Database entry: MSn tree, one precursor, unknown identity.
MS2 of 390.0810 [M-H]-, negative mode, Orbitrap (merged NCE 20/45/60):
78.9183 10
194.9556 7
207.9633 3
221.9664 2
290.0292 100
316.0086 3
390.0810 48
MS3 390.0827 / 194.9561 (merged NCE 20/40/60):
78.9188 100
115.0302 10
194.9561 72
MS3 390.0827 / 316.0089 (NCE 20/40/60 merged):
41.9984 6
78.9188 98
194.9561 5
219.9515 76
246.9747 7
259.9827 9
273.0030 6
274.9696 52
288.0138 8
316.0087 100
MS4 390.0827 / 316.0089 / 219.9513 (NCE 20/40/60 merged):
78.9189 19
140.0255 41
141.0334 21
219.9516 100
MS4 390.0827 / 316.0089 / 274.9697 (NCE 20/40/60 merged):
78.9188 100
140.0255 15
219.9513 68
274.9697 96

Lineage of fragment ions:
C18H21BrN3O2-, minus C11H17NO2 gives C7H4BrN2-
C18H21BrN3O2-, minus C4H10O gives C14H11BrN3O-, minus C6H8O gives C8H3BrN3-
C18H21BrN3O2-, minus C4H10O gives C14H11BrN3O-, minus C3H5 gives C11H6BrN3O-
{"formula": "C18H22BrN3O2", "smiles": "CC(C)(C)OC(=O)N1C2CCC(C2)C1c1nc2ccc(Br)cc2[nH]1"}
